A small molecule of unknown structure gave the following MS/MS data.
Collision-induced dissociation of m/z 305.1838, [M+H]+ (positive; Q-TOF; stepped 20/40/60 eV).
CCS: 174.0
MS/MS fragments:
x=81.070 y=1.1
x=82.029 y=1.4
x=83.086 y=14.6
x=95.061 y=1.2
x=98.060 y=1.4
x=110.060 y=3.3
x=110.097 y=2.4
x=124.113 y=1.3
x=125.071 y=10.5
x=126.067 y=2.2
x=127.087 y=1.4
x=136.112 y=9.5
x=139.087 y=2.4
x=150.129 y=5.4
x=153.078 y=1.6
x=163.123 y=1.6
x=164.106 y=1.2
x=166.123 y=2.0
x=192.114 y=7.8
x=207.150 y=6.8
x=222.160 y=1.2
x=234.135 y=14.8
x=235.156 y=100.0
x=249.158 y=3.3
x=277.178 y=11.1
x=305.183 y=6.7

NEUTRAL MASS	304.1760
PRECURSOR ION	C13H21N8O+
FRAGMENTS	249.158 C10H17N8+; 235.156 C12H19N4O+; 192.114 C10H14N3O+; 83.086 C6H11+
FORMULA	C13H20N8O
RDBE	8
GROUPS	amide
SMILES	Cc1c(C(=O)NCCn2ncnn2)nnn1CC1CCCC1
